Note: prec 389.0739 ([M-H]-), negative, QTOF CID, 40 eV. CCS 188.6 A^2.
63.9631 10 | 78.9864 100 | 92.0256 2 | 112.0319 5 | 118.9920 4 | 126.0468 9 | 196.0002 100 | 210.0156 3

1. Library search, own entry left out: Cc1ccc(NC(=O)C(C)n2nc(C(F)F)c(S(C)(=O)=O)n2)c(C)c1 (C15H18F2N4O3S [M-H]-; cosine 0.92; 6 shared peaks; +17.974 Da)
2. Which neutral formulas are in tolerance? C14H16F2N4O5S (+0.6 ppm), C17H21ClFO5P (+3.2 ppm), C20H11F5N2O (+5.2 ppm), C15H23N2O4PS2 (-6.4 ppm); 200 CHNOPSFCl formulas within 10 ppm
3. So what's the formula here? C14H16F2N4O5S
4. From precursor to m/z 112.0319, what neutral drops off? C10H12FNO5S
5. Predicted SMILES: N(C(=O)Cn1nc(C(F)F)c(S(C)(=O)=O)n1)c1ccc(OC)c(OC)c1
6. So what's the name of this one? 2-[4-(difluoromethyl)-5-methanesulfonyl-2H-1,2,3-triazol-2-yl]-N-(3,4-dimethoxyphenyl)acetamide
